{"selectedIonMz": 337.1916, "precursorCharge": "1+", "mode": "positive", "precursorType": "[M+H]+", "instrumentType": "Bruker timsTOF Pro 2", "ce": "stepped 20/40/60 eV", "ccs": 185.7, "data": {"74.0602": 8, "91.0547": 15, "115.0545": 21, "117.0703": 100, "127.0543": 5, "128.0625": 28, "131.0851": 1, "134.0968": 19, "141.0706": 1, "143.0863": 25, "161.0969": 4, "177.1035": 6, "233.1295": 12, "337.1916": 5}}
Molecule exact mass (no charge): 336.1838
Precursor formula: C21H25N2O2+
Base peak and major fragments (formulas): 143.0863 C11H11+; 134.0968 C9H12N+; 128.0625 C10H8+; 117.0703 C9H9+; 115.0545 C9H7+
Which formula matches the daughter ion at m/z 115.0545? C9H7+
What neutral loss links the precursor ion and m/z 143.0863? C10H14N2O2
Substructure-indicative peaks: 91.0547 = benzyl/tropylium
Best-fit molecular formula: C21H24N2O2
How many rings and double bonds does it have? 11
Functional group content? urea, benzene ring
Propose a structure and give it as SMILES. O=C(NC1CCOC(c2ccccc2)C1)NC1CC1c1ccccc1
